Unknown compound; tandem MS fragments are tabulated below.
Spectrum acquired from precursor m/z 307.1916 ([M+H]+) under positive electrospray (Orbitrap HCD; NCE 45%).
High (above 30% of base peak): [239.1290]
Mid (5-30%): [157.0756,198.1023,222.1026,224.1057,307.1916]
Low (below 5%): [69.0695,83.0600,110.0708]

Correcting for [M+H]+, the parent compound comes out at 307.1916 - 1.0073 = 306.1843 Da.
Mass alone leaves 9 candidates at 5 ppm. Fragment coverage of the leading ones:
C15H27FO5 +0.2 ppm, 81%
C19H22N4 -0.4 ppm, 99%
C9H20F2N10 +0.9 ppm, 95%
C11H26N6O2S +1.7 ppm, 90%
C16H31FS2 -2.6 ppm, 81%
Since C19H22N4 explains more fragment intensity than any rival, it was chosen (-0.4 ppm, RDBE 11).
Observed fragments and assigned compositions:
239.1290 C14H15N4+, loss of C5H8
224.1057 C13H12N4+, loss of C6H11
222.1026 C14H12N3+, loss of C5H11N
198.1023 C12H12N3+, loss of C7H11N
Proposed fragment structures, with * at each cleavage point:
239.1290 *Nc1cc(C)nc2c(-c3ccccc3)c(C)nn12
222.1026 *c1cc(C)nc2c(-c3ccccc3)c(C)nn12
Structure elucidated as Cc1cc(NC2CCCC2)n2nc(C)c(-c3ccccc3)c2n1; its formula is C19H22N4.
